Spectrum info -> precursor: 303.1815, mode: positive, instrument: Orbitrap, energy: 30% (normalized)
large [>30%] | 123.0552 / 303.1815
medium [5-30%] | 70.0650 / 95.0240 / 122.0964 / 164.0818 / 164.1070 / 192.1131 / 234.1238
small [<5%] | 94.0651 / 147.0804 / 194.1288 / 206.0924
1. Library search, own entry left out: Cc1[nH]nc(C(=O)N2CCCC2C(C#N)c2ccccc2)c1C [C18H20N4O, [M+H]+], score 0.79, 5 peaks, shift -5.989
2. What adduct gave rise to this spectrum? [M+H]+
3. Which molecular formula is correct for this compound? C16H22N4O2
4. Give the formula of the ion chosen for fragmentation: C16H23N4O2+
5. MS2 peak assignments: 192.1131 C10H14N3O+; 164.0818 C8H10N3O+; 123.0552 C6H7N2O+
6. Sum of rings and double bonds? 8
7. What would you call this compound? 5-ETHYL-4-[1-(1-ETHYL-1H-PYRAZOLE-5-CARBONYL)PYRROLIDIN-2-YL]-3-METHYL-1,2-OXAZOLE
8. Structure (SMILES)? n1oc(CC)c(C2CCCN2C(=O)c2ccnn2CC)c1C
